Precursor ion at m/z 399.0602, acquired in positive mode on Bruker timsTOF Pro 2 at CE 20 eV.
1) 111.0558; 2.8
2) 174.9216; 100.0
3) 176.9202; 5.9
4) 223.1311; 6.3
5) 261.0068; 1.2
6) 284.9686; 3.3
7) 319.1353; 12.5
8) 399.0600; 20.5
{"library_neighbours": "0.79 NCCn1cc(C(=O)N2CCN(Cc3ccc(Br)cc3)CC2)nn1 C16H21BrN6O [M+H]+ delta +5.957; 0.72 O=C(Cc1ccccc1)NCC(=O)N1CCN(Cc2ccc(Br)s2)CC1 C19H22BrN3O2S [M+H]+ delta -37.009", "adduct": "[M+H]+", "formula": "C14H19BrN6OS", "neutral_losses": "BrH (hydrogen bromide) to 319.1353", "smiles": "NCCn1cc(C(=O)N2CCN(Cc3ccc(Br)s3)CC2)nn1"}
